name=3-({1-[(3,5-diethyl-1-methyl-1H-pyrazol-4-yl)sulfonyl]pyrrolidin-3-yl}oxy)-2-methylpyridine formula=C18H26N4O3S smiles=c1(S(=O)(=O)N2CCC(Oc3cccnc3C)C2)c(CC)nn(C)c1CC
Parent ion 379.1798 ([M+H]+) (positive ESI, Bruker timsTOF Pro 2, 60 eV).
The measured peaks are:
67.0421:31[C4H5N+] 68.0497:24[C4H6N+] 70.0653:157[C4H8N+] 80.0496:32[C5H6N+] 82.0651:82[C5H8N+] 94.0285:28[C5H4NO+] 109.0761:122[C6H9N2+] 110.0602:999[C6H8NO+] 121.0763:28[C7H9N2+] 122.0838:34[C7H10N2+] 137.1070:57[C8H13N2+] 155.0645:28[C7H11N2S+] 201.0686:36[C8H13N2O2S+]
